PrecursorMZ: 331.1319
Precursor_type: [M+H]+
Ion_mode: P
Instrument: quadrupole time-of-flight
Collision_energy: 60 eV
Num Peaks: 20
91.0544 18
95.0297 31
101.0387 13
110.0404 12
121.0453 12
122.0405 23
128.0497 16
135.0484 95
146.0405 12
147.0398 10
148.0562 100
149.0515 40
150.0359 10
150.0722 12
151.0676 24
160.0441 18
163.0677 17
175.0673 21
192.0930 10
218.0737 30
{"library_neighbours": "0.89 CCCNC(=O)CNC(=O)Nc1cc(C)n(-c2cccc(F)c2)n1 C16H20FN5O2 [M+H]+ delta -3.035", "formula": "C15H15FN6O2", "rdbe": "11", "groups": "urea, benzene ring, pyrazole, aryl fluoride", "smiles": "Cc1nc(CNC(=O)Nc2cc(C)n(-c3cccc(F)c3)n2)no1"}
